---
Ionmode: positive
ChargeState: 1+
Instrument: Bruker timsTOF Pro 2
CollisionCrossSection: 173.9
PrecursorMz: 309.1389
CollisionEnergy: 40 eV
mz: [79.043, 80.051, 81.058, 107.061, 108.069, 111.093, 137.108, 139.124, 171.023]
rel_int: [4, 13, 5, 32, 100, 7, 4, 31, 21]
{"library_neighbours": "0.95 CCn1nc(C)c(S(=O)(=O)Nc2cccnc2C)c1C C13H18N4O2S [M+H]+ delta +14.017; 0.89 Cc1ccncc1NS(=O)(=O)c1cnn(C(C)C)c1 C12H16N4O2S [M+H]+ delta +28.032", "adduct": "[M+H]+", "formula": "C14H20N4O2S", "fragments": "139.124 C8H15N2+, 111.093 C6H11N2+, 108.069 C6H8N2+, 107.061 C6H7N2+, 80.051 C5H6N+", "smiles": "CCc1nn(C)c(CC)c1S(=O)(=O)Nc1cnccc1C"}
